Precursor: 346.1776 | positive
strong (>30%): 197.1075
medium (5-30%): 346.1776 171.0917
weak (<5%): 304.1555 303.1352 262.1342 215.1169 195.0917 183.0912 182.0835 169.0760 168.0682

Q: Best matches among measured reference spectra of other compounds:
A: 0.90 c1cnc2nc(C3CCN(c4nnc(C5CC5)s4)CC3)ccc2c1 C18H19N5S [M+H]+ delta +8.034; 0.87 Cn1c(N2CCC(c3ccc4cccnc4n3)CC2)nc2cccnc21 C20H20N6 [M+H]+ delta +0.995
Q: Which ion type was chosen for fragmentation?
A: [M+H]+
Q: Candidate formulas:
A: C19H19N7 (+0.4 ppm), C12H29Cl2N5O2 (+1.4 ppm), C18H23F4NO (-3.6 ppm); 27 CHNOPSFCl formulas within 5 ppm
Q: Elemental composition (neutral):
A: C19H19N7
Q: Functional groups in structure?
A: pyridine, piperidine, pyrimidine
Q: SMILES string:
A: Cc1cc(N2CCC(c3ccc4cccnc4n3)CC2)n2ncnc2n1
Q: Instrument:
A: Orbitrap ID-X
Q: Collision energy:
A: 45% (normalized)
